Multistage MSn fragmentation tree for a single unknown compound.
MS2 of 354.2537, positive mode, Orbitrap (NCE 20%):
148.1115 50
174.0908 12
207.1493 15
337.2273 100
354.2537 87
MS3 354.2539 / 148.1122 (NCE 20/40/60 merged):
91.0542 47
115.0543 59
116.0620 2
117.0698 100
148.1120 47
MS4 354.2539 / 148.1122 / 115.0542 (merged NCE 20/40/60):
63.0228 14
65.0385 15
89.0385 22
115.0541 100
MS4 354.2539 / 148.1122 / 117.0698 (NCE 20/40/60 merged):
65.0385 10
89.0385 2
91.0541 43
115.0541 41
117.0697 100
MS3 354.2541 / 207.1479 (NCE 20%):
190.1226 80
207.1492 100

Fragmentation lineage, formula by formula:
C22H32N3O+, minus C12H18N2O gives C10H14N+, minus CH7N gives C9H7+
C22H32N3O+, minus C12H18N2O gives C10H14N+, minus CH5N gives C9H9+
C22H32N3O+, minus C10H13N gives C12H19N2O+
1. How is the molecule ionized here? [M+H]+
2. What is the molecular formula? C22H31N3O
3. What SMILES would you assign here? CN(C(=O)NCC1(N)C2CC3CC(C2)CC1C3)C1Cc2ccccc2C1
